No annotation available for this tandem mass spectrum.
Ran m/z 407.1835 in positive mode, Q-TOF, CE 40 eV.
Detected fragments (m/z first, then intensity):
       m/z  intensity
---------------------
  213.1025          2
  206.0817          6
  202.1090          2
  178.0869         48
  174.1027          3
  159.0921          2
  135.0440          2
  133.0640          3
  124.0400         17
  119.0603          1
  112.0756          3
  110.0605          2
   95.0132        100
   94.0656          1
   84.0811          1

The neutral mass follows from [M+H]+ as 407.1835 - 1.0073 = 406.1762 Da.
Accurate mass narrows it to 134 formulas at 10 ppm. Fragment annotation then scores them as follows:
C18H23FN6O4 -0.6 ppm, 100%
C19H27N4O4P -1.9 ppm, 100%
C12H24FN10O3P +1.9 ppm, 100%
C21H22N6O3 +2.2 ppm, 100%
C20H27ClN4O3 -2.3 ppm, 100%
Coverage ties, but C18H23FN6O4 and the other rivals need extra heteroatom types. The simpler C21H22N6O3 is right (+2.2 ppm; RDBE 14).
The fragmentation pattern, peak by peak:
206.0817 C11H12NO3+, loss of C10H11N5
178.0869 C10H12NO2+, loss of C11H11N5O
124.0400 C6H6NO2+, loss of C15H17N5O
95.0132 C5H3O2+, loss of C16H20N6O
Substructure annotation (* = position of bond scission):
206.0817 *C(=O)C1CCN(C(=O)c2ccco2)CC1
178.0869 *C1CCN(C(=O)c2ccco2)CC1
95.0132 *C(=O)c1ccco1
The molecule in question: N-[3-(1-cyclopropyl-1H-1,2,3,4-tetrazol-5-yl)phenyl]-1-(furan-2-carbonyl)piperidine-4-carboxamide (C21H22N6O3), SMILES O=C(Nc1cccc(-c2nnnn2C2CC2)c1)C1CCN(C(=O)c2ccco2)CC1.
